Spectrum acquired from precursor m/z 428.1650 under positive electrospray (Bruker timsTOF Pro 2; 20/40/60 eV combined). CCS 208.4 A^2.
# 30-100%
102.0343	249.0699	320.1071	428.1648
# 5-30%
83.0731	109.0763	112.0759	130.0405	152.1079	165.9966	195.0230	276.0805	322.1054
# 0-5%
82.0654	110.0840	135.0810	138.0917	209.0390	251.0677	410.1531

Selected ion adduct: [M+H]+
Which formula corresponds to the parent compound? C22H25N3O4S
Elucidated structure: Cc1ccc(OCCNC(=O)C2CCN(S(=O)(=O)c3ccc(C#N)cc3)CC2)cc1
Name: 1-(4-cyanobenzenesulfonyl)-N-[2-(4-methylphenoxy)ethyl]piperidine-4-carboxamide
